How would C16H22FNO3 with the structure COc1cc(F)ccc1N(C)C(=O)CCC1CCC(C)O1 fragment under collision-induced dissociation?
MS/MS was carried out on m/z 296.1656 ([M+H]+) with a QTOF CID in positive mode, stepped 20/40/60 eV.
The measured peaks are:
67.054   13; 77.039   6; 79.054   22; 81.070   70; 85.028   7; 93.070   7; 95.086   65; 98.040   5; 99.081   7; 123.081   89; 126.036   20; 138.035   39; 141.059   37; 141.092   100; 154.067   12; 156.083   55; 167.039   61; 182.062   19; 278.156   21; 296.166   47
